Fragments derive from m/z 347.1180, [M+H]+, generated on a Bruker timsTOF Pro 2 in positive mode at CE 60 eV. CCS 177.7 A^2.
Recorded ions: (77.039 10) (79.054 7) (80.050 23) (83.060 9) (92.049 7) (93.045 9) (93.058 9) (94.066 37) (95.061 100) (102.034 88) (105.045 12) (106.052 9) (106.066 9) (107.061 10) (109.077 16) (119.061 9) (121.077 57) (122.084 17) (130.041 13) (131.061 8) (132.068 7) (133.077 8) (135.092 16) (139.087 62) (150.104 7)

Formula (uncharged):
C16H18N4O3S
Tentative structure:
OCC1CN(S(=O)(=O)c2ccccc2C#N)CC1c1cnn(C)c1
